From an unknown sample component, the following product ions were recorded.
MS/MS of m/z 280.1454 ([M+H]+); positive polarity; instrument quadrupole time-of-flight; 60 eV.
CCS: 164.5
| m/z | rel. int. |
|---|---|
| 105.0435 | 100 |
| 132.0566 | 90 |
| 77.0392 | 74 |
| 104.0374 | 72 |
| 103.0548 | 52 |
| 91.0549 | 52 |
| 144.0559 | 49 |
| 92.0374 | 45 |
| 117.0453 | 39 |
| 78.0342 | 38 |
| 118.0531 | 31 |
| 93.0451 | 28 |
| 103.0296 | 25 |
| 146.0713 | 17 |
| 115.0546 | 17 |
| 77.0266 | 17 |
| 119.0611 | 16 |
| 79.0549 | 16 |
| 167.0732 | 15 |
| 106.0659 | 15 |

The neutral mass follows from [M+H]+ as 280.1454 - 1.0073 = 279.1381 Da.
My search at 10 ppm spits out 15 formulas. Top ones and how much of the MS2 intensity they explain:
C14H18FN3O2 -0.7 ppm, 86%
C17H17N3O +3.4 ppm, 88%
C7H15F2N9O +4.9 ppm, 76%
C14H21N3OS -8.6 ppm, 86%
C10H14FN9 +9.0 ppm, 88%
The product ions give C17H17N3O and C10H14FN9 the same support; formula: C17H17N3O (+3.4 ppm, RDBE 11).
With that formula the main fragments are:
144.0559 C8H6N3+, loss of C9H12O
132.0566 C7H6N3+, loss of C10H12O
117.0453 C7H5N2+, loss of C10H13NO
105.0435 C6H5N2+, loss of C11H13NO
104.0374 C6H4N2+, loss of C11H14NO
103.0548 C8H7+, loss of C9H11N3O
92.0374 C5H4N2+, loss of C12H14NO
91.0549 C7H7+, loss of C10H11N3O; benzyl/tropylium
77.0392 C6H5+, loss of C11H13N3O; phenyl
For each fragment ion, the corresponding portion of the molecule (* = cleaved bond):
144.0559 *C(C)N(*)c1ccc(C#N)nc1
132.0566 *CN(*)c1ccc(C#N)nc1
105.0435 *c1ccc(C#N)nc1
104.0374 *c1ccc(C#N)nc1
Best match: CC1COC(c2ccccc2)CN1c1ccc(C#N)nc1 [C17H17N3O]
